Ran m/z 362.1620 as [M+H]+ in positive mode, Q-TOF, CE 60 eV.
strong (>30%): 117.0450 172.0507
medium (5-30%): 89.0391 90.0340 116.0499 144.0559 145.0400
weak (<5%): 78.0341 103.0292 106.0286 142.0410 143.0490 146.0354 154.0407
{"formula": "C20H19N5O2", "smiles": "Cc1ccc(N2CCC(NC(=O)c3cccnc3-n3cccn3)C2=O)cc1"}
